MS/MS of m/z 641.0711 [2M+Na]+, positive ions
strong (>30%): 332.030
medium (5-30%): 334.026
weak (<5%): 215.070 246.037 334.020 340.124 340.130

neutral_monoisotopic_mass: 309.0406
State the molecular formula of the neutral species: C13H12FN3OS2
MS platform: Bruker timsTOF Pro 2
Collision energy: stepped 20/40/60 eV
Collision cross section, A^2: 241.0
